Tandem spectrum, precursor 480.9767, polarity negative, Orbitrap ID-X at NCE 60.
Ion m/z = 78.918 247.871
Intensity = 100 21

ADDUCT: [M-H]-
NEUTRAL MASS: 481.9841
FORMULA: C19H20Br2N2O3
SMILES: CC1(C)OCC(NC(=O)Nc2ccc(Br)cc2Br)C(c2ccccc2)O1
